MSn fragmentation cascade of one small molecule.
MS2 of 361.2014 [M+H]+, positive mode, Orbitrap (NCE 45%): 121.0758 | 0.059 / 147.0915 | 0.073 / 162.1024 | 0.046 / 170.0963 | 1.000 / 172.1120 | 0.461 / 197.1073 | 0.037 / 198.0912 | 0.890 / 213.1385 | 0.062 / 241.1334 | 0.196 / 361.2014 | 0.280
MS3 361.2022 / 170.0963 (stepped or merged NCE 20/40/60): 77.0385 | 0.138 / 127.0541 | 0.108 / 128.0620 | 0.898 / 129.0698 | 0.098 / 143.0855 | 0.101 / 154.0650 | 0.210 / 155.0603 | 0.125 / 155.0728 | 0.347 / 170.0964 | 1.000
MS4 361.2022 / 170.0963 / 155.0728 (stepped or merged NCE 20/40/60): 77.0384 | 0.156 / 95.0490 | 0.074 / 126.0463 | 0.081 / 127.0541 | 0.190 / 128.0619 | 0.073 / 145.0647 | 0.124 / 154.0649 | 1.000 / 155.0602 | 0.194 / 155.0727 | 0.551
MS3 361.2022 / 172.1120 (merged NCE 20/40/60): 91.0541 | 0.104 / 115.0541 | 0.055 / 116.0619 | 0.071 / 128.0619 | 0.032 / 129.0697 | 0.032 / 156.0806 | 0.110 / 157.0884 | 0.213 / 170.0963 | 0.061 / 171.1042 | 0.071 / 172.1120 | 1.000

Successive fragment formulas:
C22H25N4O+, minus C10H13N3O gives C12H12N+, minus CH3 gives C11H9N+
C22H25N4O+, minus C10H11N3O gives C12H14N+
{"formula": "C22H24N4O", "smiles": "Cc1cc(C)c2nc(C)cc(C(=O)N3CCN(c4ccccn4)CC3)c2c1", "name": "2,6,8-TRIMETHYL-4-[4-(PYRIDIN-2-YL)PIPERAZINE-1-CARBONYL]QUINOLINE"}
